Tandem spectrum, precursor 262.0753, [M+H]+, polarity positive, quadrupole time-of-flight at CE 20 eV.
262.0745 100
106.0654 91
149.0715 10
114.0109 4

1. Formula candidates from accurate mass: C11H11N5OS (-1.6 ppm), C11H17ClNO2P (-2.0 ppm), C13H12ClN3O (+4.3 ppm), C8H18ClFNO3P (-6.4 ppm); 26 CHNOPSFCl formulas within 10 ppm
2. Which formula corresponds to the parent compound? C13H12ClN3O
3. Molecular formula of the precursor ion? C13H13ClN3O+
4. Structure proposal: Cc1ccc(CNC(=O)c2cc(Cl)ccn2)cn1
5. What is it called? 4-chloro-N-[(6-methylpyridin-3-yl)methyl]pyridine-2-carboxamide
